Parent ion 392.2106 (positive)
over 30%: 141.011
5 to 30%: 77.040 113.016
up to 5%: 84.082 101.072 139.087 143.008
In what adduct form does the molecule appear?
[M+H]+
Assigned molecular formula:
C21H30ClN3O2
Give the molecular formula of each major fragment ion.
141.011 C7H6ClO+, 113.016 C6H6Cl+, 77.040 C6H5+
Please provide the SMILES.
O=C1NCCCN1C1CCN(Cc2cc(Cl)ccc2OC2CCCC2)CC1
Annotated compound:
1-(1-{[5-chloro-2-(cyclopentyloxy)phenyl]methyl}piperidin-4-yl)-1,3-diazinan-2-one
Instrument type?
Bruker timsTOF Pro 2
Energy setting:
60 eV
Collision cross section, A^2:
195.6
